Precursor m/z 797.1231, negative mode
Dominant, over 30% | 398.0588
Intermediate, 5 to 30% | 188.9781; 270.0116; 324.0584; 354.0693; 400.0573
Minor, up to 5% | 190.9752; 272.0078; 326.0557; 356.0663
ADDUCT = [2M-H]-
NEUTRAL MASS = 399.0656
FORMULA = C16H18ClN3O5S
PRECURSOR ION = C32H35Cl2N6O10S2-
GROUPS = carboxylic acid, sulfonamide, benzene ring, pyrazole, aryl chloride
SMILES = Cc1c(Cl)cc(S(=O)(=O)Nc2ccn(C3CCOCC3)n2)cc1C(=O)O
INSTRUMENT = Bruker timsTOF Pro 2
COLLISION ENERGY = 40 eV
CCS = 252.7
